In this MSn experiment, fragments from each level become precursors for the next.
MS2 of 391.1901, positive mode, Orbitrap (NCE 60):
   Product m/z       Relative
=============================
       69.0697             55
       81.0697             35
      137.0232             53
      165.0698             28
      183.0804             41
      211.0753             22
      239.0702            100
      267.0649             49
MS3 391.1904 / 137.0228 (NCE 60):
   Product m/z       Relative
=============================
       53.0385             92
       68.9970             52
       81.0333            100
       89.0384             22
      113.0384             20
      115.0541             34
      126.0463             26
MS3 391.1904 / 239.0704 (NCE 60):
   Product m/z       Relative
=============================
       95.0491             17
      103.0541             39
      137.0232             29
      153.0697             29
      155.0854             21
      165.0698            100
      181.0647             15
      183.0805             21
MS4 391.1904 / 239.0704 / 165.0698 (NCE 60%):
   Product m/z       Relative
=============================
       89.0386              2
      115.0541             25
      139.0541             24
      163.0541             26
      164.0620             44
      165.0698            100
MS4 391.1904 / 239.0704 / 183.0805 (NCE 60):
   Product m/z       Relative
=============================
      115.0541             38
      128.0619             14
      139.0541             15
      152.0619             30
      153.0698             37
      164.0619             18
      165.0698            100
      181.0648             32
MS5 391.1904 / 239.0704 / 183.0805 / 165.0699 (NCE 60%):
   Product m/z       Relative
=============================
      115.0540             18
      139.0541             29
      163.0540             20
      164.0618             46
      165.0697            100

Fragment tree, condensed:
C25H27O4+, minus C10H16O gives C15H11O3+, minus C2O2 gives C13H11O+, minus H2O gives C13H9+
By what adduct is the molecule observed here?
[M+H]+
Give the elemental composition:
C25H26O4
Class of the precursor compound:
Isoflavonoids / Isoflav-2-enes
NP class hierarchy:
Shikimates and Phenylpropanoids > Isoflavonoids
Q: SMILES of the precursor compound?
CC(C)=CCCC(C)=CCc1cc(-c2coc3cc(O)ccc3c2=O)ccc1O
Which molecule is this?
Corylifol A
